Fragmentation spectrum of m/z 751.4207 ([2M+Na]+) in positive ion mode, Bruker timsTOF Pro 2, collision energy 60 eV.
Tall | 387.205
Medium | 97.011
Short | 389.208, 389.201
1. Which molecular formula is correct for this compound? C23H28N2O2
2. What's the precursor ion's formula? C46H56N4NaO4+
